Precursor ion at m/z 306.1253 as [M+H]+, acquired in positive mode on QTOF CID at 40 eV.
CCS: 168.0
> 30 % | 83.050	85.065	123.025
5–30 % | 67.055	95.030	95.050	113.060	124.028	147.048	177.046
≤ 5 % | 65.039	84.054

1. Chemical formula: C15H16FN3O3
2. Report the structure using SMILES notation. CC1CC(C(=O)NCc2noc(-c3ccccc3F)n2)CO1
